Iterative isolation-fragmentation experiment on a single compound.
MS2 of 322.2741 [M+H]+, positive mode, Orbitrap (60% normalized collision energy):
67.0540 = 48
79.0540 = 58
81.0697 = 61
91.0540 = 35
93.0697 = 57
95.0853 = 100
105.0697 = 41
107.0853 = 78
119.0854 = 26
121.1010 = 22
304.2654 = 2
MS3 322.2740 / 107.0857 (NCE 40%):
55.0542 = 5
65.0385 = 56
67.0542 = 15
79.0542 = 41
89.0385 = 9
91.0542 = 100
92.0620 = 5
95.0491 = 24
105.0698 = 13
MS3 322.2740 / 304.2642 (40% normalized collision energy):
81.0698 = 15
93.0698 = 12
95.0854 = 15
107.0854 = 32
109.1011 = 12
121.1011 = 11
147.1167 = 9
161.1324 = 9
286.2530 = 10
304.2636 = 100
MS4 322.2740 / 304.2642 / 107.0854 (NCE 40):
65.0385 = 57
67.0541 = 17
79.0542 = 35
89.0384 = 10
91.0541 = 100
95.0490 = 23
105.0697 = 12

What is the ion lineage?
C20H36NO2+, minus C12H25NO2 gives C8H11+
C20H36NO2+, minus H2O gives C20H34NO+, minus C12H23NO gives C8H11+
FORMULA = C20H35NO2
CLASS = Organooxygen compounds
SMILES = C=C1CCC2C(CN)C(C3(C)CCC(O)CC3CO)CCC12C
NAME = rosiptor
